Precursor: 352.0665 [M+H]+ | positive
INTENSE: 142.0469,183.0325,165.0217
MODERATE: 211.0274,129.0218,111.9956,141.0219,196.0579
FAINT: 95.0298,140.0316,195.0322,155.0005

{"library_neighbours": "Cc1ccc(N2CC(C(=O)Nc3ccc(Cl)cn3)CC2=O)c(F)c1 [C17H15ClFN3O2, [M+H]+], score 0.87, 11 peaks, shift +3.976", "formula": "C16H12ClF2N3O2", "smiles": "O=C(Nc1ccc(Cl)cn1)C1CC(=O)N(c2ccc(F)cc2F)C1", "instrument": "Bruker timsTOF Pro 2", "collision_energy": "40 eV", "ccs": "178.2"}
